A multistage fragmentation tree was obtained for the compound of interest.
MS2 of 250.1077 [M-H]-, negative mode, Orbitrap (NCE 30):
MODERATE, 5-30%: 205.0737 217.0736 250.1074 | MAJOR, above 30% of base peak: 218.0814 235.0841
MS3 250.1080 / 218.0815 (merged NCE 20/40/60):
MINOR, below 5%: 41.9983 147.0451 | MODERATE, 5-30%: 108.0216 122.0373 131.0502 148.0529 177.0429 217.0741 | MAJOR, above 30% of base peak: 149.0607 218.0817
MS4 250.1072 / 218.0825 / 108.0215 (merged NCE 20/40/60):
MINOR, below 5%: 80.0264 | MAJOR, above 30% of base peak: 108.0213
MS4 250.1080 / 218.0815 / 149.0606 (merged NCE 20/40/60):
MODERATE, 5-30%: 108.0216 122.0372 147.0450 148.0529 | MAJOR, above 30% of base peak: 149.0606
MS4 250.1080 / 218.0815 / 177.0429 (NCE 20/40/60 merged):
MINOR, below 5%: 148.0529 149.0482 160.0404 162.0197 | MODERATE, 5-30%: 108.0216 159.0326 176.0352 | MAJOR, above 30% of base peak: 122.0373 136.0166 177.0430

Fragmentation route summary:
C13H16NO4-, minus CH4O gives C12H12NO3-, minus C3H3NO gives C9H9O2-
C13H16NO4-, minus CH4O gives C12H12NO3-, minus C3H5 gives C9H7NO3-
Formula: C13H17NO4
Class: Benzenoids > Benzene and substituted derivatives > Benzoic acids and derivatives
Smiles: C=CCc1cc(OC)c(O)c(C(=O)NCCO)c1
Name: Alibendol
